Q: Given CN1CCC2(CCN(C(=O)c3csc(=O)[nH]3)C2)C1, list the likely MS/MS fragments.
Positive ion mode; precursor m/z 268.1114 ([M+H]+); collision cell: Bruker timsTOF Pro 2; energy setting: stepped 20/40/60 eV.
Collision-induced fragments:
abundant	141.139 268.112
less abundant	96.081 98.096 110.097 124.112 127.980
low abundance	81.070 82.065 94.066
Collision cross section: 191.1
